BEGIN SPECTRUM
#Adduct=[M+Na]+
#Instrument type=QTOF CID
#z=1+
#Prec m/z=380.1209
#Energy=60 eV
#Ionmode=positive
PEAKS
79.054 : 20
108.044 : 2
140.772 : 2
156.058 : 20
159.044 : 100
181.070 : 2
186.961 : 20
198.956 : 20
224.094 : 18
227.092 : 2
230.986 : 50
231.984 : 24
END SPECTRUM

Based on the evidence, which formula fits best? C18H19N3O5. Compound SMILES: COCc1nc(C2COCCN2C(=O)c2c(C)oc3ccccc23)no1.
